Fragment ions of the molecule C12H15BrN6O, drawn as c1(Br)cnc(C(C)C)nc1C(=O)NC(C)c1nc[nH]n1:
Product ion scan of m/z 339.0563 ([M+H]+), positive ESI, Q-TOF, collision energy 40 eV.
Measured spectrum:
+++ > 30 % | 96.0560; 156.9407; 198.9881
++ 5–30 % | 201.0033; 244.0088
+ ≤ 5 % | 129.9289
Collision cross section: 173.5
